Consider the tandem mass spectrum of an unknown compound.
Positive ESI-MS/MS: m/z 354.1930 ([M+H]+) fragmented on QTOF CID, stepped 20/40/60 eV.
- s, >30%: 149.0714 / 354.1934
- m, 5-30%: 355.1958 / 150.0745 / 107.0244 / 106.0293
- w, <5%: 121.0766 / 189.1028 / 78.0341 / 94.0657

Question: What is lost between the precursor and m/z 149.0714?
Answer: C11H15N3O
Question: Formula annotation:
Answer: C19H23N5O2
Question: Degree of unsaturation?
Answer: 11
Question: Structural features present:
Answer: amide, pyridine, piperidine, imidazole
Question: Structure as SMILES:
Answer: O=C(NC1CCN(C(=O)c2ccncc2)CC1)c1cn2c(n1)CCCC2
